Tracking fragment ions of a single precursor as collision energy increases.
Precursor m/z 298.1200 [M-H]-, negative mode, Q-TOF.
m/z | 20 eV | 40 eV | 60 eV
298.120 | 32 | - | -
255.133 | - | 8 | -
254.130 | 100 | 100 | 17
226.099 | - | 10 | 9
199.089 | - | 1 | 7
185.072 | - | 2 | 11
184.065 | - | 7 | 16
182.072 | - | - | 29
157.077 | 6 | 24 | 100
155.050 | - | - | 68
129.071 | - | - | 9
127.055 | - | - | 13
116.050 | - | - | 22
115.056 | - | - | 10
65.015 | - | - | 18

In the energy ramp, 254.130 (C15H16N3O-) starts as the base peak and 157.077 (C10H9N2-) ends as it.
Which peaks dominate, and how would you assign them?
254.130 C15H16N3O-; 226.099 C13H12N3O-; 185.072 C11H9N2O-; 184.065 C11H8N2O-; 182.072 C11H8N3-; 157.077 C10H9N2-; 65.015 C3HN2-
Write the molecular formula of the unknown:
C16H17N3O3
Proposed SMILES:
Cc1ccc(-c2cc(C(=O)N3CCCC3C(=O)O)[nH]n2)cc1
